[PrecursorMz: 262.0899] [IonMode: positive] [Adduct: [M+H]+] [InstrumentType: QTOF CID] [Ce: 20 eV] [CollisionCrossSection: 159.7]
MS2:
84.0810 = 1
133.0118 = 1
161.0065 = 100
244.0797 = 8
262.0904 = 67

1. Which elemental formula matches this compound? C14H15NO2S
2. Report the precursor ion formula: C14H16NO2S+
3. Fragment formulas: 244.0797 C14H14NOS+, 161.0065 C9H5OS+
4. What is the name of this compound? 1-(1-benzothiophene-5-carbonyl)piperidin-4-ol
5. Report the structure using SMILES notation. O=C(c1ccc2sccc2c1)N1CCC(O)CC1
